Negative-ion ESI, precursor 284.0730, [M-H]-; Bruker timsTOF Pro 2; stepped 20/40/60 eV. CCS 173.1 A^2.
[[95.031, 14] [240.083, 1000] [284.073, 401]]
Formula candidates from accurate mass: C16H12FNO3 (+0.5 ppm), C13H17Cl2N3 (+1.1 ppm), C9H17FNO6P (+8.9 ppm); 35 CHNOPSFCl formulas within 10 ppm
Neutral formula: C16H12FNO3
Identify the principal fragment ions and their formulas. 240.083 C15H11FNO-
Which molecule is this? 1-(2-fluorobenzoyl)-2,3-dihydro-1H-indole-5-carboxylic acid
Predicted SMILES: O=C(O)c1ccc2c(c1)CCN2C(=O)c1ccccc1F
